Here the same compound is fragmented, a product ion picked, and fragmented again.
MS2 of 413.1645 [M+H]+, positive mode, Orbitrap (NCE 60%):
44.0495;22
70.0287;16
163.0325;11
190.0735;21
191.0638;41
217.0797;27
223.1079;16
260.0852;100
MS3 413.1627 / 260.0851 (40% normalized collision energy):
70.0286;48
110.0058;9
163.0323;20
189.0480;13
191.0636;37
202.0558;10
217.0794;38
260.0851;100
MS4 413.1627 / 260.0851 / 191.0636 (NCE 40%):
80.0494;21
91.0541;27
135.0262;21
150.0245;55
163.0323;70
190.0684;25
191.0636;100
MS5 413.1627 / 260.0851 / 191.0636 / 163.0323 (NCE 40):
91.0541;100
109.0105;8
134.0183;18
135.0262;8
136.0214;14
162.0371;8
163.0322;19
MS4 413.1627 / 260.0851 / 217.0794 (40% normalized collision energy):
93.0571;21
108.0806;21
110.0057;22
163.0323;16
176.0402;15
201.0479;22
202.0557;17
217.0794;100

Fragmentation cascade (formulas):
C21H25N4O3S+, minus C8H11NO2 gives C13H14N3OS+, minus C3H3NO gives C10H11N2S+, minus C2H4 gives C8H7N2S+
C21H25N4O3S+, minus C8H11NO2 gives C13H14N3OS+, minus CHNO gives C12H13N2S+
formula: C21H24N4O3S
smiles: O(C)c1c(NC(=O)NCCn2nc(-c3ccsc3)cc2C2CC2)cccc1OC
